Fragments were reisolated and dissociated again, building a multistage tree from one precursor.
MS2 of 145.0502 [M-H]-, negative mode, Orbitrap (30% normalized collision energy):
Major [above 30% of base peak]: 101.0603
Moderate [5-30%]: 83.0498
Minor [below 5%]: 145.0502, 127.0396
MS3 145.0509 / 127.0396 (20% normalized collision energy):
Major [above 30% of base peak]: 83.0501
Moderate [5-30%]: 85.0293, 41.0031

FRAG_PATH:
C6H9O4-, minus H2O gives C6H7O3-
1. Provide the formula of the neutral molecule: C6H10O4
2. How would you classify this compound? Fatty acids and conjugates
3. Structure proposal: CC(CC(=O)O)CC(=O)O
4. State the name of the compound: 3-METHYLGLUTARIC ACID
